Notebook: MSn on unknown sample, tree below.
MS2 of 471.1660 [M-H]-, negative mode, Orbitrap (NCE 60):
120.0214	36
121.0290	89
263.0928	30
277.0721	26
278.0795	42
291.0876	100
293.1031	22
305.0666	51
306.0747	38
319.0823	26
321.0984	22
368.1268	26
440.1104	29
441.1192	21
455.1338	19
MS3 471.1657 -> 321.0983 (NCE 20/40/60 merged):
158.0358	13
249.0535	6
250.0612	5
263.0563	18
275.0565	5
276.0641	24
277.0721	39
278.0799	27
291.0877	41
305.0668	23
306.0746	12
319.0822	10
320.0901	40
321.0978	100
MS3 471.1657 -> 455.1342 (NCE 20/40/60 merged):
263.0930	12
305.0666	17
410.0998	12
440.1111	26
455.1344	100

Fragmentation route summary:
C26H23N4O5- -(C9H10O2)-> C17H13N4O3-
C26H23N4O5- -(CH4)-> C25H19N4O5-
1. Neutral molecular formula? C26H24N4O5
2. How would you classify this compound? Anilides
3. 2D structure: CNc1nc(-c2cccc(NC(=O)c3ccc(C(=O)OC)cc3)c2)c2cc(OC)c(OC)cc2n1
4. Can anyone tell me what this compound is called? Lotamilast
